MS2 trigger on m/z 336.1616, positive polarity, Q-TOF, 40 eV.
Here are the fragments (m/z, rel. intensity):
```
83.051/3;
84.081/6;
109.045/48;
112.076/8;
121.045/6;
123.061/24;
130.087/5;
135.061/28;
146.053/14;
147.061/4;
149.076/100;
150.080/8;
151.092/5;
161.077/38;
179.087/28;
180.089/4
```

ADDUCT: [M+H]+
FORMULA: C18H22FNO4
DIAGNOSTIC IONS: 109.045 = fluorobenzyl; 84.081 = tetrahydropyridinium (piperidine type)
RDBE: 8
SMILES: O=C(O)C1CCCN(C(=O)C2(c3cccc(F)c3)CCOCC2)C1
